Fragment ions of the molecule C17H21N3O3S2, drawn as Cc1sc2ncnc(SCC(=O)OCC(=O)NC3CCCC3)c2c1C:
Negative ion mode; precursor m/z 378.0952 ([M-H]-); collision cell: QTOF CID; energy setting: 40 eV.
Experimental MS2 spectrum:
84.0821 10 <C5H10N->
114.0346 3
142.0878 32 <C7H12NO2->
163.0344 30 <C8H7N2S->
173.0189 19
173.0375 4
175.0333 9
179.0297 11
207.0063 66 <C9H7N2S2->
209.0216 100 <C9H9N2S2->
Ion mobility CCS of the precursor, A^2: 190.0
